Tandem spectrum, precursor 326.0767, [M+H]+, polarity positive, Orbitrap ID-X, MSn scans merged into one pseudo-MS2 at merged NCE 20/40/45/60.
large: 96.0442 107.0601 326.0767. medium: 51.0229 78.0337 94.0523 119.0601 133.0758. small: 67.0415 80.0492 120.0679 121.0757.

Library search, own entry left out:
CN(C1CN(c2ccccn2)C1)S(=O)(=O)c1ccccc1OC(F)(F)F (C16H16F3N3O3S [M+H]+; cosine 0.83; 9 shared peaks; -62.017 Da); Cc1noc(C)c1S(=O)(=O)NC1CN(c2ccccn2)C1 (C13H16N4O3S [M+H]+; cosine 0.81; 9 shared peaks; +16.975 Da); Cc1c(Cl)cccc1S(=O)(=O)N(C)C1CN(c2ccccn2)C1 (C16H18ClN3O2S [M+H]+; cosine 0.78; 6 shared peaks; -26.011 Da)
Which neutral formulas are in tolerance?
C14H13F2N3O2S (-0.7 ppm), C8H12F5N3O5 (-0.9 ppm), C10H16ClF4NO4 (-3.0 ppm); 35 CHNOPSFCl formulas within 5 ppm
Formula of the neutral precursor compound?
C14H13F2N3O2S
RDBE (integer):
9
Deduced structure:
O=S(=O)(NC1CN(c2ccccn2)C1)c1cc(F)cc(F)c1
